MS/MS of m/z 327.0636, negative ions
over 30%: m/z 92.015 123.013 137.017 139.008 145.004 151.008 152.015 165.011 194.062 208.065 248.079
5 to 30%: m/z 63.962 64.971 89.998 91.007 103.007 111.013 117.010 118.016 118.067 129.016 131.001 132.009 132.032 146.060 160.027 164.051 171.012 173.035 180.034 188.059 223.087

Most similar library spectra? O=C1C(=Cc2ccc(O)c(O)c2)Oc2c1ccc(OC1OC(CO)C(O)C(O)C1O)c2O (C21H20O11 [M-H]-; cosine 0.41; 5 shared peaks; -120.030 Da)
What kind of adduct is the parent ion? [M-H]-
neutral_monoisotopic_mass: 328.0705
Formula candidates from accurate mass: C19H11F3O2 (-0.7 ppm), C14H17O7P (-1.0 ppm), C11H15F3N2O4S (+1.3 ppm), C8H17Cl2F3N4O2 (+8.6 ppm); 90 CHNOPSFCl formulas within 10 ppm
Which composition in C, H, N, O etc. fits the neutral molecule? C11H15F3N2O4S
Ion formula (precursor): C11H14F3N2O4S-
Sum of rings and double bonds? 4
Q: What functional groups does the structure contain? amide, sulfonamide, furan, trifluoromethyl
Q: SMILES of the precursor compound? CCCN(CC(F)(F)F)C(=O)c1ccc(S(=O)(=O)NC)o1
Which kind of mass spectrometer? Bruker timsTOF Pro 2
Which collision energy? 40 eV
CCS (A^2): 165.9
